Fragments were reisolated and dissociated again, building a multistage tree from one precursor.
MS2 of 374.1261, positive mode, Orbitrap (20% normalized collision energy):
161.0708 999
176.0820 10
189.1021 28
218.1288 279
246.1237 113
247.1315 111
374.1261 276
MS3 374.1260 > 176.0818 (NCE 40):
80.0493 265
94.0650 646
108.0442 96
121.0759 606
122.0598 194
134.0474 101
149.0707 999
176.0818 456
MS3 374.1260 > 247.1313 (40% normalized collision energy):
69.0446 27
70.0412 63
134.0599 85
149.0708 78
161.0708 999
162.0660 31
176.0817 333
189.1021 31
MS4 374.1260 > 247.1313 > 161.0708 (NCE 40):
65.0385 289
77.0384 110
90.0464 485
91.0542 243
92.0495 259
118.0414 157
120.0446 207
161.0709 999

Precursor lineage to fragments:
C19H21ClN3O3+ -(C10H11ClO2)-> C9H10N3O+
C19H21ClN3O3+ -(C6H4ClO)-> C13H17N3O2+ -(C4H8NO)-> C9H9N2O+
1. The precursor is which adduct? [M+H]+
2. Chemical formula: C19H20ClN3O3
3. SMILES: Cn1nc(CNC(=O)C(C)(C)Oc2ccc(Cl)cc2)cc1-c1ccco1
